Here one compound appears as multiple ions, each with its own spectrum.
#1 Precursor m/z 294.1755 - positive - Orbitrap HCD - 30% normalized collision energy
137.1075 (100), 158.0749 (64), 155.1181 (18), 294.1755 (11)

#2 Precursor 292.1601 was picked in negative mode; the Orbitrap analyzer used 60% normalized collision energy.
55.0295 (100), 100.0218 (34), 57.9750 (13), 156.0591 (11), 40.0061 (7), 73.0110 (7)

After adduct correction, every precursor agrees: 293.1682 from 294.1755 as [M+H]+, 293.1674 from 292.1601 as [M-H]-.
What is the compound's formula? C14H23N5S. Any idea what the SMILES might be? CCCc1nsc(N(C)Cc2cc(C(C)(C)C)n[nH]2)n1.
